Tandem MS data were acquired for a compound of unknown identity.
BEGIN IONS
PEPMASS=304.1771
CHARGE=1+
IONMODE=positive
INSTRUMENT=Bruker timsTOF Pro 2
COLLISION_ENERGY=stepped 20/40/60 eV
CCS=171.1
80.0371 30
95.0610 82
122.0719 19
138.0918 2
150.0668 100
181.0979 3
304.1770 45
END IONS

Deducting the [M+H]+ adduct from the precursor gives 304.1771 - 1.0073 = 303.1698 Da.
Of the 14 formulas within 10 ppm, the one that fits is C15H21N5O2 (+1.0 ppm, RDBE 8).
What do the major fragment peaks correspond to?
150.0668 C7H8N3O+, loss of C8H14N2O
122.0719 C6H8N3+, loss of C9H14N2O2
95.0610 C5H7N2+, loss of C10H15N3O2
80.0371 C4H4N2+, loss of C11H18N3O2
Candidate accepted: CN(C)c1cnc(C(=O)N2CCC(N3CCCC3=O)C2)cn1, C15H21N5O2.
